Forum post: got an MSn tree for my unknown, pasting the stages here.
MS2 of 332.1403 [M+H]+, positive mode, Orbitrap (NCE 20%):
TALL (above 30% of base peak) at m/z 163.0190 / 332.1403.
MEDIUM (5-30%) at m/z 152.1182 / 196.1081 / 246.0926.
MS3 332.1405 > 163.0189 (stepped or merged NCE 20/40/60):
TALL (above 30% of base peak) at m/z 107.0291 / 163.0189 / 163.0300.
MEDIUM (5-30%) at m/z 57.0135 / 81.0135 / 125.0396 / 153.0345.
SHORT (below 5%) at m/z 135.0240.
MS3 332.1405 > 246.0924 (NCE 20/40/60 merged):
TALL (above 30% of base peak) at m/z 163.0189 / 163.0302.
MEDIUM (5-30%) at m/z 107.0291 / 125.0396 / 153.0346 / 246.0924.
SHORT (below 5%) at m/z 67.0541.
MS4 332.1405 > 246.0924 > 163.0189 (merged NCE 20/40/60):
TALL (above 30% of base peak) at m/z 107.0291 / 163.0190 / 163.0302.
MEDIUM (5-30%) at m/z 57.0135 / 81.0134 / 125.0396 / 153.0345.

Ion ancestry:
C17H19FN3O3+ -(C8H15N3O)-> C9H4FO2+
C17H19FN3O3+ -(C3H6N2O)-> C14H13FNO2+ -(C5H9N)-> C9H4FO2+
formula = C17H18FN3O3
smiles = C1CNC(=O)N1C1CCCN(C(=O)c2ccc(F)c3occc23)C1
